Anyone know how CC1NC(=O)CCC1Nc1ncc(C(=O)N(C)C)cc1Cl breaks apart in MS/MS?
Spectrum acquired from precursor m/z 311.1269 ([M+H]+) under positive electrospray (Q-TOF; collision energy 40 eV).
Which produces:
   Ion m/z  Rel. Int.
    84.081        163
   112.076        402
   155.001        903
   157.017        532
   195.033        340
   200.059        999
   240.090        277
   250.075        340
   251.082        222
   252.090        446
   266.106        348
   294.101        476
